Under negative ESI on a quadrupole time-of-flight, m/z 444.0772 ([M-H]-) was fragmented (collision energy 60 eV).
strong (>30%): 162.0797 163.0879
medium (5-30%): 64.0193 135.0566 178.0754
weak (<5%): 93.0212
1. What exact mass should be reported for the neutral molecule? 445.0863
2. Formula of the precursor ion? C21H19ClN3O4S-
3. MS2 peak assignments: 163.0879 C9H11N2O-, 135.0566 C7H7N2O-, 64.0193 C4H2N-
4. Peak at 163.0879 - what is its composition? C9H11N2O-
5. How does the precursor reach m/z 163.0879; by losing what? C12H8ClNO3S
6. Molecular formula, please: C21H20ClN3O4S
7. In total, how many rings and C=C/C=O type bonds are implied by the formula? 13
8. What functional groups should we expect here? amide, aniline nitrogen, sulfonamide, benzene ring, pyrrolidine, aryl chloride
9. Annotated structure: O=C(c1cc(S(=O)(=O)Nc2ccc(Oc3ccccc3Cl)cc2)c[nH]1)N1CCCC1
